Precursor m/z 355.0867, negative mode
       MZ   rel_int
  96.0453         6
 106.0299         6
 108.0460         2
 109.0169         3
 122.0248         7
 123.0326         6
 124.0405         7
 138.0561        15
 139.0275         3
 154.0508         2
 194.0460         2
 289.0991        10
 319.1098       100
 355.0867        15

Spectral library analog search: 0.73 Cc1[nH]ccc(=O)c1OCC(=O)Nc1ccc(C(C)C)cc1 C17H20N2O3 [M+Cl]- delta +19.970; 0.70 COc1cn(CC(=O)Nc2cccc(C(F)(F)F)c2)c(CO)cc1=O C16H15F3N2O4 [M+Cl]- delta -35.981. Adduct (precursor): [M+Cl]-. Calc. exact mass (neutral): 320.1172. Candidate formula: C16H17FN2O4. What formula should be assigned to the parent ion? C16H17ClFN2O4-. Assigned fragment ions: 319.1098 C16H16FN2O4-; 289.0991 C15H14FN2O3-; 138.0561 C7H8NO2-; 124.0405 C6H6NO2-; 122.0248 C6H4NO2-. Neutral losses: ClH (hydrogen chloride) to 319.1098. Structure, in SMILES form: COc1cn(CC(=O)NCc2ccc(F)cc2)c(CO)cc1=O. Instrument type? Orbitrap ID-X. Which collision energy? NCE 15/20/60 merged.
